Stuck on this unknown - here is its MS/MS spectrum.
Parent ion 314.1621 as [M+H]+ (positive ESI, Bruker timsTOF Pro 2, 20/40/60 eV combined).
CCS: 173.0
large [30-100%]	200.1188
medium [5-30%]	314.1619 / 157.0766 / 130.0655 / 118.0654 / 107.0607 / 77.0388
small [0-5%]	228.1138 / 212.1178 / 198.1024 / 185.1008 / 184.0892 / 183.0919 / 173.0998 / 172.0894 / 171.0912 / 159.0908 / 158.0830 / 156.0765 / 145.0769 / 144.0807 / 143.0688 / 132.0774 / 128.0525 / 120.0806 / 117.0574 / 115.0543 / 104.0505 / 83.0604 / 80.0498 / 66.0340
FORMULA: C16H19N5O2
SMILES: COCc1noc(C(C)Nc2cnn(-c3ccccc3)c2C)n1
